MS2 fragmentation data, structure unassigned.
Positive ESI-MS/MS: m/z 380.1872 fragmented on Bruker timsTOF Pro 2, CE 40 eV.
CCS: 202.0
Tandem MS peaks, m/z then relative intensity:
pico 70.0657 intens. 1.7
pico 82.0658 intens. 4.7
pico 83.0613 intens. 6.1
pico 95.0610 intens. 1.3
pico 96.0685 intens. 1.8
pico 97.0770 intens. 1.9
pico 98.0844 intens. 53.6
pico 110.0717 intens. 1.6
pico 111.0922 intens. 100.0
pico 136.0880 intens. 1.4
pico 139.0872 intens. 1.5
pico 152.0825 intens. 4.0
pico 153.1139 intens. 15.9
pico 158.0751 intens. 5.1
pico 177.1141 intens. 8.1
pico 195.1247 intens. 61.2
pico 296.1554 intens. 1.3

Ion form [M+H]+; neutral M computed as 380.1872 - 1.0073 = 379.1799.
Elemental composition C16H25N7O2S (+2.3 ppm, RDBE 8), picked from 66 formulas within 10 ppm.
Main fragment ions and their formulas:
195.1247 C9H15N4O+, loss of C7H11N3OS
177.1141 C9H13N4+, loss of C7H13N3O2S
158.0751 C6H12N3S+, loss of C10H14N4O2
153.1139 C7H13N4+, loss of C9H13N3O2S
152.0825 C7H10N3O+, loss of C9H16N4OS
111.0922 C6H11N2+, loss of C10H15N5O2S
98.0844 C5H10N2+, loss of C11H16N5O2S
83.0613 C4H7N2+, loss of C12H19N5O2S
82.0658 C5H8N+, loss of C11H18N6O2S
Fragments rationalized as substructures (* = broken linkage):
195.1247 *CN1CCN(Cc2noc(C)n2)CC1
158.0751 *Nc1nnc(C(C)(C)C)s1
111.0922 *CN1CCN(C*)CC1
83.0613 *N1CCN(*)CC1
Conclusion: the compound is s1c(NC(=O)CN2CCN(Cc3noc(C)n3)CC2)nnc1C(C)(C)C, formula C16H25N7O2S.
